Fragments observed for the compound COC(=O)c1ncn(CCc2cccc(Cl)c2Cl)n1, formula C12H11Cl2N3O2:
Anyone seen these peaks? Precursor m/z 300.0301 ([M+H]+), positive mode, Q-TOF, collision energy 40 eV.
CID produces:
mz 96.020 intensity 8 C3H2N3O+,
mz 101.039 intensity 16 C8H5+,
mz 102.047 intensity 35 C8H6+,
mz 137.016 intensity 74 C8H6Cl+,
mz 172.992 intensity 100 C8H7Cl2+,
mz 268.004 intensity 3 C11H8Cl2N3O+
